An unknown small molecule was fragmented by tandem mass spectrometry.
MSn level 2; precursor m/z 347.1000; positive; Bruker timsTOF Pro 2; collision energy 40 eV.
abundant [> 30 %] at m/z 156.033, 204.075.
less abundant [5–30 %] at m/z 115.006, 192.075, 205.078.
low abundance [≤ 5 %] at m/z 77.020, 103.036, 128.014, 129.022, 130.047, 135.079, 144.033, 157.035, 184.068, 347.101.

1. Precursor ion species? [M+H]+
2. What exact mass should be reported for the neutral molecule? 346.0921
3. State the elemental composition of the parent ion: C13H15ClF3N6+
4. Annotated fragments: 204.075 C8H9F3N3+; 192.075 C7H9F3N3+; 156.033 C6H7ClN3+; 115.006 C4H4ClN2+
5. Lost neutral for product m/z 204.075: C5H6ClN3
6. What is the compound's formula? C13H14ClF3N6
7. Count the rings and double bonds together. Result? 8
8. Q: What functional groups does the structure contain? aniline nitrogen; pyrimidine; trifluoromethyl; aryl chloride
9. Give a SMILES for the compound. CN(Cc1nnc2n1CCCC2C(F)(F)F)c1ncncc1Cl
